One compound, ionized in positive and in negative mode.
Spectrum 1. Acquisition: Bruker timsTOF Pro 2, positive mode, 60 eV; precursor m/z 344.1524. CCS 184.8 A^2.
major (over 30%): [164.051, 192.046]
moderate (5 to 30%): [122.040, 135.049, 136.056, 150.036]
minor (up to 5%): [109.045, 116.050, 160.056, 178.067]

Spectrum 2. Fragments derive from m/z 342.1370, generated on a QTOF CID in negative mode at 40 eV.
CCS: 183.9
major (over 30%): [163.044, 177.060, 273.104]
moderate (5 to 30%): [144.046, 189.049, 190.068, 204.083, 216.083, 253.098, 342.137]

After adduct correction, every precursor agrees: 343.1451 from 344.1524 as [M+H]+, 343.1443 from 342.1370 as [M-H]-.
FORMULA: C17H18FN5O2
FRAGMENTS: from the [M-H]- precursor, 273.104 C15H14FN2O2-; 253.098 C15H13N2O2-; 216.083 C13H11FNO-; 204.083 C12H11FNO-; 190.068 C11H9FNO-
SMILES: O=C1CCc2cc(C(=O)N3CCCC3Cn3ccnn3)c(F)cc2N1
